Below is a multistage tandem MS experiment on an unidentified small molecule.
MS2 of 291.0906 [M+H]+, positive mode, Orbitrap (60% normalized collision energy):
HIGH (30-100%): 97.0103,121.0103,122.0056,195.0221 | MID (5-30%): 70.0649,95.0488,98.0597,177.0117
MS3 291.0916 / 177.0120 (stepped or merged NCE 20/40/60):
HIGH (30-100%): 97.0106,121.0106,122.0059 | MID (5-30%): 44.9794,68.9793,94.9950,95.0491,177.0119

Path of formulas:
C13H15N4O2S+, minus C5H10N2O gives C8H5N2OS+
Formula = C13H14N4O2S
Smiles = NC(=O)C1CCN(C(=O)c2cc(-c3cccs3)[nH]n2)C1
